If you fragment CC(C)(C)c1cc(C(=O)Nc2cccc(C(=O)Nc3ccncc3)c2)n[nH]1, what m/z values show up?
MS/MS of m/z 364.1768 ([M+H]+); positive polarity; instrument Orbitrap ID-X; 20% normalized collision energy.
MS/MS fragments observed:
mz,intensity
96.0443,127
169.0972,40
214.0976,82
270.1244,43
364.1763,999
